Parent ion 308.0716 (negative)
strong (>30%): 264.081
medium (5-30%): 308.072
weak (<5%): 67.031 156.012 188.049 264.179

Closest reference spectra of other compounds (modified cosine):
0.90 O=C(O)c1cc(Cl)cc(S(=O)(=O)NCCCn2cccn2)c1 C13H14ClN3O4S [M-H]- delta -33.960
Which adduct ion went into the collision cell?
[M-H]-
Deduce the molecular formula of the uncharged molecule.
C13H15N3O4S
Which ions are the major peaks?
264.081 C12H14N3O2S-; 156.012 C6H6NO2S-; 67.031 C3H3N2-
Best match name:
3-{[3-(1H-pyrazol-1-yl)propyl]sulfamoyl}benzoic acid
Elucidated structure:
O=C(O)c1cccc(S(=O)(=O)NCCCn2cccn2)c1
Instrument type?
Bruker timsTOF Pro 2
Which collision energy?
20 eV
CCS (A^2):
165.8
